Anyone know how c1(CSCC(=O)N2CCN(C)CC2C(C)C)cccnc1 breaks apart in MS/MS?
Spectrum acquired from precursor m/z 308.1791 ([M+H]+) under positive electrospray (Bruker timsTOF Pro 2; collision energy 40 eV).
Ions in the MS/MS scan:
peaks:
  80.0509: 3  # C5H6N+
  86.0610: 10  # C4H8NO+
  86.0974: 2  # C5H12N+
  87.0926: 10  # C4H11N2+
  92.0506: 33  # C6H6N+
  94.0659: 5  # C6H8N+
  98.0850: 5  # C5H10N2+
  100.1133: 19  # C6H14N+
  124.0223: 100  # C6H6NS+
  126.1288: 5  # C8H16N+
  131.0404: 2  # C5H9NOS+
  138.0379: 4  # C7H8NS+
  141.1395: 7  # C8H17N2+
  143.1550: 80  # C8H19N2+
  223.0902: 4  # C11H15N2OS+
